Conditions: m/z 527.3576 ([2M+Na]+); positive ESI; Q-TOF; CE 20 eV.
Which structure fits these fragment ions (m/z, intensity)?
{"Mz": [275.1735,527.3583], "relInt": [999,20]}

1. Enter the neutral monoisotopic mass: 252.1838
2. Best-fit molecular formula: C14H24N2O2
3. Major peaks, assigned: 275.1735 C14H24N2NaO2+
4. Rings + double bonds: 4
